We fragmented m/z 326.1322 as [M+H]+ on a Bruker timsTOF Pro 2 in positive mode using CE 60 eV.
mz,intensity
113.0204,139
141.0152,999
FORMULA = C15H17F2N3O3
FRAGMENTS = 141.0152 C7H3F2O+; 113.0204 C6H3F2+
GROUPS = amide; lactam; benzene ring; aryl fluoride
SMILES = CN1CCC(NC(=O)CCNC(=O)c2ccc(F)cc2F)C1=O
NAME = 3-[(2,4-difluorophenyl)formamido]-N-(1-methyl-2-oxopyrrolidin-3-yl)propanamide
